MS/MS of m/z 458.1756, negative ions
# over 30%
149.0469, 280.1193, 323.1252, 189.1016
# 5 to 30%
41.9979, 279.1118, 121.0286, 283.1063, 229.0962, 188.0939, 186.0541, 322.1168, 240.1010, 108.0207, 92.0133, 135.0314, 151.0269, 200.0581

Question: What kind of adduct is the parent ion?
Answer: [M-H]-
Question: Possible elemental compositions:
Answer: C23H29N3O5S (+0.2 ppm), C25H26N5O2P (+1.0 ppm), C16H32ClF5N3O2P (-2.6 ppm), C15H28ClF2N7O5 (+4.4 ppm); 99 CHNOPSFCl formulas within 5 ppm
Question: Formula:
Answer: C23H29N3O5S
Question: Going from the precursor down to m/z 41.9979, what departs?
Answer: C22H28N2O4S
Question: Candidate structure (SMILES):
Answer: c1cc(NS(=O)(=O)c2ccc(OCCC(C)C)c(C(N)=O)c2)ccc1C(=O)N1CCCC1
Question: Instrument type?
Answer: Orbitrap ID-X
Question: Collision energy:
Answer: NCE 60
